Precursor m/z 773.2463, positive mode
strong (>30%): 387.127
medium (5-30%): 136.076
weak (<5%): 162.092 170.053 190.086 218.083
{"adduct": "[2M+H]+", "formula": "C19H16F2N4O3", "precursor_ion": "C38H33F4N8O6+", "rdbe": "13", "smiles": "COc1ccccc1N1CC(c2nc(-c3ccc(C(F)F)nc3)no2)CC1=O", "instrument": "Bruker timsTOF Pro 2", "collision_energy": "stepped 20/40/60 eV", "ccs": "257.3"}
